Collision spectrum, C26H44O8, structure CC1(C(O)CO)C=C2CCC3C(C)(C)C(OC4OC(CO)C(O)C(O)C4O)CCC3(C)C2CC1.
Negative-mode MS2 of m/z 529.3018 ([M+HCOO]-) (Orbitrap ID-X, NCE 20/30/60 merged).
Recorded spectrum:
#m/z (Th)	abundance	annotation
44.9976	1.00	CHO2-
529.3017	0.25
161.0446	0.09	C6H9O5-
483.2956	0.06	C26H43O8-
71.0131	0.05	C3H3O2-
101.0237	0.03	C4H5O3-
85.0288	0.03	C4H5O2-
113.0237	0.02	C5H5O3-
59.0133	0.02	C2H3O2-
